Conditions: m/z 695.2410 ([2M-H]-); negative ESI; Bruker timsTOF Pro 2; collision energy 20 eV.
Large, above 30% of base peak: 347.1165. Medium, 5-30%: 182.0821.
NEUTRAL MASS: 348.1234
FORMULA: C16H17FN4O4
FRAGMENTS: 347.1165 C16H16FN4O4-
SMILES: C1COCCC1N(CC(=O)O)C(=O)c1cn(-c2ccc(F)cc2)nn1
